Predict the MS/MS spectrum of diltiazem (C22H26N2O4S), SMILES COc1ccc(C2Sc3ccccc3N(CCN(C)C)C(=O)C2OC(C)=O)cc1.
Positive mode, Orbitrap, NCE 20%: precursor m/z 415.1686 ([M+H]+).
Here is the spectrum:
M/Z | Intensity
72.081 | 3
137.060 | 2
178.032 | 100
223.090 | 3
310.089 | 4
312.105 | 4
370.110 | 6
415.168 | 20
